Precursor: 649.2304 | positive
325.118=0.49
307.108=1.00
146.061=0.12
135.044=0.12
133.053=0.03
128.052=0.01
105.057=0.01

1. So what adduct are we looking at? [2M+H]+
2. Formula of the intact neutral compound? C18H16N2O4
3. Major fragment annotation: 325.118 C18H17N2O4+; 307.108 C18H15N2O3+; 146.061 C9H8NO+
4. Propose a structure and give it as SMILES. C(=O)(O)c1ccc(CNC(=O)C2CC(=O)Nc3ccccc32)cc1
5. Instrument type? Bruker timsTOF Pro 2
6. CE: 20/40/60 eV combined
7. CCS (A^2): 233.1
